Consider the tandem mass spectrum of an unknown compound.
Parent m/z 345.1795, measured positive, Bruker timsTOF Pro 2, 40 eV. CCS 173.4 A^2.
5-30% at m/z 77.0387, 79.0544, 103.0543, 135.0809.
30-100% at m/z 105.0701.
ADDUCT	[M+H]+
FORMULA	C17H23F3N2O2
GROUPS	amide; methoxy; tertiary amine; benzene ring; piperidine; trifluoromethyl
SMILES	COCc1cccc(CN2CC(NC(C)=O)CCC2C(F)(F)F)c1
